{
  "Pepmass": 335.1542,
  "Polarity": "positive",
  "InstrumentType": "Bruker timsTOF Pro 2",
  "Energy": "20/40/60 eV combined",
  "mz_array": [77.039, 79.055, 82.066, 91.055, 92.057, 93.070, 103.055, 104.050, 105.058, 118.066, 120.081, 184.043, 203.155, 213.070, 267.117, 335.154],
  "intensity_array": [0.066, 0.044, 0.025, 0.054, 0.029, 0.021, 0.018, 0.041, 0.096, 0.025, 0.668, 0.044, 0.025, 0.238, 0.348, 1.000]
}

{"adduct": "[M+H]+", "candidate_formulas": "C14H16F2N8 (+1.0 ppm), C16H22N4O2S (+1.7 ppm), C13H21ClF2N6 (-4.5 ppm), C8H18F4N8O2 (-5.9 ppm), C12H24F2O8 (+9.0 ppm); 55 CHNOPSFCl formulas within 10 ppm", "formula": "C16H22N4O2S", "precursor_ion": "C16H23N4O2S+", "fragments": "267.117 C13H19N2O2S+, 213.070 C9H13N2O2S+, 120.081 C8H10N+", "diagnostic_ions": "77.039 = phenyl", "smiles": "c1cn(C2CCN(S(=O)(=O)c3cccc(N(C)C)c3)CC2)cn1", "name": "3-{[4-(1H-imidazol-1-yl)piperidin-1-yl]sulfonyl}-N,N-dimethylaniline"}
